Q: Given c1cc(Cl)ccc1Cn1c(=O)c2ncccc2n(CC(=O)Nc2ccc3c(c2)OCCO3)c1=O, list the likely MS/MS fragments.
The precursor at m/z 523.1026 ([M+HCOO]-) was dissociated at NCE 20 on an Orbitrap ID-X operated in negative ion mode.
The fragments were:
286.039 63 | 300.054 741 | 310.083 23 | 326.033 291 | 327.040 24 | 477.097 999
